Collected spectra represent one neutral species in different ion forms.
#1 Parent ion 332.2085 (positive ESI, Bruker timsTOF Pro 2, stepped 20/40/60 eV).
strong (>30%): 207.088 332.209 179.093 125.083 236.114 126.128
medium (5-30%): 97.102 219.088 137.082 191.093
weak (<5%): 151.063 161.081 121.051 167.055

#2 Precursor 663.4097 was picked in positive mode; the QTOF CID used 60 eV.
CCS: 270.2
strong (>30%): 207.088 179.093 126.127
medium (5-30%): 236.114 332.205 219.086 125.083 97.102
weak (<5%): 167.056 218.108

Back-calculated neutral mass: 331.2012 from 332.2085 as [M+H]+, 331.2012 from 663.4097 as [2M+H]+.
From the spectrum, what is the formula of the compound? C17H25N5O2. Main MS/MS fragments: from the [2M+H]+ precursor, 236.114 C10H14N5O2+; 207.088 C9H11N4O2+; 179.093 C8H11N4O+; 126.127 C8H16N+; 125.083 C5H9N4+. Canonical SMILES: CC1CCC(N2CC(C(=O)Nc3nncn3C3CC3)CC2=O)CC1.
